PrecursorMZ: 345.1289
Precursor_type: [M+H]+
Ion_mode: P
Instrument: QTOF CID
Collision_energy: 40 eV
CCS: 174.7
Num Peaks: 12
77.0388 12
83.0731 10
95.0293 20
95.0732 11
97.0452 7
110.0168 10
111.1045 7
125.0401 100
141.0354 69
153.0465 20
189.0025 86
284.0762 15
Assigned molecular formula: C15H21FN2O4S. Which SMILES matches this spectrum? COc1ccc(S(=O)(=O)N2CCCC(CC(N)=O)CC2)cc1F.
